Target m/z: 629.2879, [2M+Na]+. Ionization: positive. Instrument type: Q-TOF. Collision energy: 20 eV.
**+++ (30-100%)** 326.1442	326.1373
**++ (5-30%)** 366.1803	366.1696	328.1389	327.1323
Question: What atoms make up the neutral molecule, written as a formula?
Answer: C15H18FN5O
